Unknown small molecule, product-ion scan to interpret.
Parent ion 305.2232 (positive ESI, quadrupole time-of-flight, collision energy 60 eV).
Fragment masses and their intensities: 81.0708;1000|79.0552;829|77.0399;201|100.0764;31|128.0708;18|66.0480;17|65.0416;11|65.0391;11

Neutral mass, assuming [M+H]+: 305.2232 - 1.0073 = 304.2159 Da.
9 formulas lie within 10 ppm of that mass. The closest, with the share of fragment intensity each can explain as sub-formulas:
C11H28N8S +0.5 ppm, 88%
C15H29FN2O3 -1.0 ppm, 99%
C18H28N2O2 +2.8 ppm, 99%
C11H25FN8O +7.8 ppm, 100%
Equal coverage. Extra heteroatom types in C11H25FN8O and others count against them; C18H28N2O2 stands (+2.8 ppm, RDBE 6).
Product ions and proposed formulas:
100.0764 C5H10NO+, loss of C13H19NO
81.0708 C6H9+, loss of C12H20N2O2
79.0552 C6H7+, loss of C12H22N2O2
77.0399 C6H5+, loss of C12H24N2O2
Top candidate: N,N'-bis(cyclohex-2-en-1-yl)-2,3-dimethylbutanediamide, C18H28N2O2, SMILES CC(C(=O)NC1C=CCCC1)C(C)C(=O)NC1C=CCCC1
